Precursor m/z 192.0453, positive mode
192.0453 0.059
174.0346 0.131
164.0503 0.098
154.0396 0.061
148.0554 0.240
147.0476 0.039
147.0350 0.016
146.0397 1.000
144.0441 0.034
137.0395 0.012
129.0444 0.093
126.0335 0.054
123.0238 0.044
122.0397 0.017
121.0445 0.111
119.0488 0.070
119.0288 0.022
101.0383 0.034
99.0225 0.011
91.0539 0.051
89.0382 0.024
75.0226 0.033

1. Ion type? [M+H]+
2. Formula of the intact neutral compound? C10H6FNO2
3. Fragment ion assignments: 174.0346 C10H5FNO+, 148.0554 C9H7FN+, 146.0397 C9H5FN+
4. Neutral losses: H2O (water) to 174.0346, CO2 (carbon dioxide) to 148.0554, CH2O2 (formic acid (or H2O + CO)) to 146.0397
5. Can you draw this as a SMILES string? O=C(O)c1ccc(F)c2ccncc12
6. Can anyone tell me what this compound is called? 5-fluoroisoquinoline-8-carboxylic acid
7. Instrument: Orbitrap ID-X
8. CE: 60% (normalized)
